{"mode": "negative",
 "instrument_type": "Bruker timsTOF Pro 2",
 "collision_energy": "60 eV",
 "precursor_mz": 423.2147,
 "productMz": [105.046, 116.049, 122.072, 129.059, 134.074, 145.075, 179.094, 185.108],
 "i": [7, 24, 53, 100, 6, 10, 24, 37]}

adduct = [M+HCOO]-
candidate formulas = C21H26N6O (-0.8 ppm), C10H29ClF2N10O (-4.6 ppm), C19H31N4O2P (-5.2 ppm), C21H31FN2OS (+6.3 ppm); 47 CHNOPSFCl formulas within 10 ppm
formula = C21H26N6O
groups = amide, secondary amine, benzene ring, indole, pyrrolidine, pyrimidine
smiles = CNC(=O)c1nc(C)c(C)c(N2CCC(NCc3cccc4cc[nH]c34)C2)n1
